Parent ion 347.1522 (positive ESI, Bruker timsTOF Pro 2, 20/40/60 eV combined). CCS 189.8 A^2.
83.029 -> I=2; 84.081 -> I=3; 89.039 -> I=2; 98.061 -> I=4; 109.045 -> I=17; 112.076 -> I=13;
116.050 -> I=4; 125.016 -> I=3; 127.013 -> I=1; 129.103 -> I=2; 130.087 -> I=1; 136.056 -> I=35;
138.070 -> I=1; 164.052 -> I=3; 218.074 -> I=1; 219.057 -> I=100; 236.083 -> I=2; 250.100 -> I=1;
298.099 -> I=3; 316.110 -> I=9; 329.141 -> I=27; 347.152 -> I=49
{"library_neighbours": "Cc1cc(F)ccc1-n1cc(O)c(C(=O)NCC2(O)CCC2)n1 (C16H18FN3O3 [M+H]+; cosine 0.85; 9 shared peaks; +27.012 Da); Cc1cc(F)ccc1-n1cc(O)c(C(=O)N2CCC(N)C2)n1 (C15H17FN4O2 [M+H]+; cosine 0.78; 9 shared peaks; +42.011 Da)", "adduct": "[M+H]+", "formula": "C17H19FN4O3", "fragments": "329.141 C17H18FN4O2+; 219.057 C11H8FN2O2+; 109.045 C7H6F+", "smiles": "Cc1ccc(F)c(-n2cc(O)c(C(=O)NC3CCC(=O)N(C)C3)n2)c1"}
